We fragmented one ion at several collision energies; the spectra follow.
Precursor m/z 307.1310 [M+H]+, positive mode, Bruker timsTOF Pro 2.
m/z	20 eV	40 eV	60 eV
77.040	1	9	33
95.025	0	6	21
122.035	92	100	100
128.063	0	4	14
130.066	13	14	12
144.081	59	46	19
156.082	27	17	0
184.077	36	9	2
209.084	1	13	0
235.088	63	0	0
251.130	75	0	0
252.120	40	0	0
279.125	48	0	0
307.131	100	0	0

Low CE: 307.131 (C16H15N6O+) most intense. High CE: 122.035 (C5H4N3O+) most intense.
fragments	209.084 C12H9N4+, 122.035 C5H4N3O+, 77.040 C6H5+
formula	C16H14N6O
smiles	O=C(Nc1cncnc1)c1nnn(-c2ccccc2)c1C1CC1
